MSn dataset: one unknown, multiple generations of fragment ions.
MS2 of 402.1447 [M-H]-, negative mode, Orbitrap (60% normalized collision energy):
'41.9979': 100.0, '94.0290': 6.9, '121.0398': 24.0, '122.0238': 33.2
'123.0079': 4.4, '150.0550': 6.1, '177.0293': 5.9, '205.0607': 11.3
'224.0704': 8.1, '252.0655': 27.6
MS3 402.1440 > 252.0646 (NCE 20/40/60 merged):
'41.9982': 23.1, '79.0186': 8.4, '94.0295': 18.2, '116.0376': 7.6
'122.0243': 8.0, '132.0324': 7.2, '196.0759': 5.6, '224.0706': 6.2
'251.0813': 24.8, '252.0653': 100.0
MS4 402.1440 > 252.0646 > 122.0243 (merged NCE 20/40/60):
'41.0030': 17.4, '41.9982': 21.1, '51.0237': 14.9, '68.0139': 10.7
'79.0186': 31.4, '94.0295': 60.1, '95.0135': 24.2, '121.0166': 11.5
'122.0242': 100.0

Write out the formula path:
C23H20N3O4- -(C8H10N2O)-> C15H10NO3- -(C9H6O)-> C6H4NO2-
formula	C23H21N3O4
smiles	c1cc(NC(=O)C(Cc2ccccc2)NC(=O)c2cccnc2)cc2c1OCCO2
